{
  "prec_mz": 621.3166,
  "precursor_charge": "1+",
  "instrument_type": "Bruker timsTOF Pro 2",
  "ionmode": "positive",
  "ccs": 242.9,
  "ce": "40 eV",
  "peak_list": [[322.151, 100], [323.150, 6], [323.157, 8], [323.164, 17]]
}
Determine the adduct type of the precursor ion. [2M+Na]+
Computed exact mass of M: 299.1634
Formula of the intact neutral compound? C17H21N3O2
